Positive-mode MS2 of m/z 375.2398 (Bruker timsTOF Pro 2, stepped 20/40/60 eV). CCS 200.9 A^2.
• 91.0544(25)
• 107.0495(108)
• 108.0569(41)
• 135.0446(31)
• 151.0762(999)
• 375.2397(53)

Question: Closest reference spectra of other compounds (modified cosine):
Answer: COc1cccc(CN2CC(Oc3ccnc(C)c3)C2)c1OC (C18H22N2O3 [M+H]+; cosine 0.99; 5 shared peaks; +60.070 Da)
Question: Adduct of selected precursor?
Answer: [M+H]+
Question: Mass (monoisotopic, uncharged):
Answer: 374.2318
Question: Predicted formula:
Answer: C20H30N4O3
Question: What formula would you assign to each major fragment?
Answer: 151.0762 C9H11O2+, 135.0446 C8H7O2+, 108.0569 C5H6N3+, 107.0495 C7H7O+
Question: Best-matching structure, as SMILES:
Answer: C(c1ccc(OC)c(OC)c1)N1CCN(Cc2noc(C(C)(C)C)n2)CC1
